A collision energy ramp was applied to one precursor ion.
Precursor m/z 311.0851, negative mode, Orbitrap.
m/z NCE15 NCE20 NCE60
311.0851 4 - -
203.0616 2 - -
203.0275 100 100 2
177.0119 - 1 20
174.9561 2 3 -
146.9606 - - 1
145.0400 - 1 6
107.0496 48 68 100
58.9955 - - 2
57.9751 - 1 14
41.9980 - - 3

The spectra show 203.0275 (C10H7N2OS-) as the strongest signal at low energy, with 107.0496 (C7H7O-) taking its place at high energy.
Adduct: [M-H]-
Fragments: 203.0275 C10H7N2OS-, 177.0119 C8H5N2OS-, 107.0496 C7H7O-
Formula: C17H16N2O2S
Smiles: C(COc1cccc(C)c1)Sc1nc(=O)c2ccccc2[nH]1
